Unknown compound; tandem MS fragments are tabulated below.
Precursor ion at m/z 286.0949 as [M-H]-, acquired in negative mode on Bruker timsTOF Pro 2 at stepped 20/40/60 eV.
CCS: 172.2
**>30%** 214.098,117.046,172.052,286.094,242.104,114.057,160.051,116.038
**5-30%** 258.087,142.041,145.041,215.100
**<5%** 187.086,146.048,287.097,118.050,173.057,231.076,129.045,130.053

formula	C13H13N5O3
groups	carboxylic acid, amide, benzene ring, pyrrolidine
smiles	O=C(O)C1CCN(C(=O)c2ccc(-n3cnnn3)cc2)C1
